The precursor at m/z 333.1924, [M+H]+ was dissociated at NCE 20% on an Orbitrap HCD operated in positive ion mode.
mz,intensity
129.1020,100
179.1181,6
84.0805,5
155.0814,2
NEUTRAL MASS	332.1848
PRECURSOR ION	C17H25N4O3+
FRAGMENTS	179.1181 C10H15N2O+; 129.1020 C6H13N2O+; 84.0805 C5H10N+
FORMULA	C17H24N4O3
SMILES	CN(C)C(=O)c1ccc(CNC(=O)NC2CCCCNC2=O)cc1
NAME	N,N-dimethyl-4-({[(2-oxoazepan-3-yl)carbamoyl]amino}methyl)benzamide
